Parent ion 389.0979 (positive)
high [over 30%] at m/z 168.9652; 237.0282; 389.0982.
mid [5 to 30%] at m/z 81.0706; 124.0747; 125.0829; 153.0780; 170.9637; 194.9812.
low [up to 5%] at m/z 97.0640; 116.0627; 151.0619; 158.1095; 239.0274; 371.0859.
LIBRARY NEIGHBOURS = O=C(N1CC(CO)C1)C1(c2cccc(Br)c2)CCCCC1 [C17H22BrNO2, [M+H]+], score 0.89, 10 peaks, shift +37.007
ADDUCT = [M+H]+
FORMULA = C18H21BrN4O
FRAGMENTS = 237.0282 C12H14Br+, 168.9652 C7H6Br+, 153.0780 C6H9N4O+, 125.0829 C5H9N4+, 81.0706 C6H9+
GROUPS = amide, benzene ring, aryl bromide
SMILES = O=C(N1CCn2ncnc2C1)C1(c2cccc(Br)c2)CCCCC1
INSTRUMENT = Bruker timsTOF Pro 2
COLLISION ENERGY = 40 eV
CCS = 177.3
